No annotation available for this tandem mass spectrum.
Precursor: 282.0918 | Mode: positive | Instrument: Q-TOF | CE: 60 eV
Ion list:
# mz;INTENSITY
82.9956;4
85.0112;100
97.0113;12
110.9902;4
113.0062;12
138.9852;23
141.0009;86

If [M+H]+ is correct, the neutral compound is 282.0918 - 1.0073 = 281.0845 Da.
The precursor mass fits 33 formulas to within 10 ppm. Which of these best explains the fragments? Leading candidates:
C12H15N3O3S +4.0 ppm, 100%
C14H13F2NO3 -6.5 ppm, 90%
C7H16ClN7OS +7.0 ppm, 100%
C9H13F2N3O5 +7.8 ppm, 100%
C7H13F2N7OS -8.9 ppm, 100%
Product-ion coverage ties C12H15N3O3S with C9H13F2N3O5; formula assigned as C12H15N3O3S (+4.0 ppm, RDBE 7).
Annotated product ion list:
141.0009 C6H5O2S+, loss of C6H11N3O
138.9852 C6H3O2S+, loss of C6H13N3O
113.0062 C5H5OS+, loss of C7H11N3O2
110.9902 C5H3OS+, loss of C7H13N3O2
97.0113 C5H5S+, loss of C7H11N3O3
85.0112 C4H5S+, loss of C8H11N3O3
82.9956 C4H3S+, loss of C8H13N3O3
Which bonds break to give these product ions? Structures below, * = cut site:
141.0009 *Cc1ccsc1C(=O)O
138.9852 *Cc1ccsc1C(=O)O
113.0062 *C(=O)c1sccc1*
110.9902 *C(=O)c1sccc1*
Spectrum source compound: Cc1noc(C(C)N(C)Cc2ccsc2C(=O)O)n1, C12H15N3O3S.
